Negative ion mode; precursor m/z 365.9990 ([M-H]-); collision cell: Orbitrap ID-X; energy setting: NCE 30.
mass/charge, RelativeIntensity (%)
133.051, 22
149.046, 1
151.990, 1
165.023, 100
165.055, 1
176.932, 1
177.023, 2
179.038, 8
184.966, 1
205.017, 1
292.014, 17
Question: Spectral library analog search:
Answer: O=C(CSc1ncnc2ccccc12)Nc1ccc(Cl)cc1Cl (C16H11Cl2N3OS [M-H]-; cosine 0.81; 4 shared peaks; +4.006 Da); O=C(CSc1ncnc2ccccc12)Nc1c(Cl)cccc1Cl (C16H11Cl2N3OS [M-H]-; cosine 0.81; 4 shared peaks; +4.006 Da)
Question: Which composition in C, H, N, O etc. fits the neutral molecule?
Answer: C14H11Cl2N5OS
Question: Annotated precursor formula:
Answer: C14H10Cl2N5OS-
Question: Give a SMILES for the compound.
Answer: Cc1cc(SCC(=O)Nc2c(Cl)cccc2Cl)n2cnnc2n1
